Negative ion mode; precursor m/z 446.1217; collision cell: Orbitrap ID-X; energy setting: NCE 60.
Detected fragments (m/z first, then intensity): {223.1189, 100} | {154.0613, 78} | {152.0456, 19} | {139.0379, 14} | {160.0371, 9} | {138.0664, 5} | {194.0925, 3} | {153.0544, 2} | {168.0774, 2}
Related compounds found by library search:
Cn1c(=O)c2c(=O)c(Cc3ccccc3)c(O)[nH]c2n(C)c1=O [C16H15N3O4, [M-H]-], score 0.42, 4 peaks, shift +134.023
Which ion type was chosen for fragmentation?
[M+Cl]-
Which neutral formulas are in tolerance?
C15H29F4NO3S2 (-0.5 ppm), C18H20F3N5O3 (+1.2 ppm), C15H22ClN9O3 (-2.7 ppm), C21H19F2N5O2 (+3.9 ppm), C16H17F4N9 (-4.9 ppm); 69 CHNOPSFCl formulas within 5 ppm
Composition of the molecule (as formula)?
C18H20F3N5O3
Formula, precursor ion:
C18H20ClF3N5O3-
Assign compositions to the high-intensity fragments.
223.1189 C10H15N4O2-
Please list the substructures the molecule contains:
methoxy, urea, benzene ring, piperazine, pyrimidine, trifluoromethyl
Which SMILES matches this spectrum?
COc1cc(N2CCN(C(=O)Nc3cccc(C(F)(F)F)c3)CC2)nc(OC)n1
